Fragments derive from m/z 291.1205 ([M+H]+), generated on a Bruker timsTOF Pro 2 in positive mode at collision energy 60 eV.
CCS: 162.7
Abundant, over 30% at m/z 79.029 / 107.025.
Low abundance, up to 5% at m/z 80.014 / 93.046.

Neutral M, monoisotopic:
290.1127
Suggest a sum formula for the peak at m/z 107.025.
C5H3N2O+
Provide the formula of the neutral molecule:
C12H14N6O3
Rings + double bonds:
9
Proposed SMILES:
Cc1nc(CN(C)c2c(C#N)c(=O)n(C)c(=O)n2C)no1
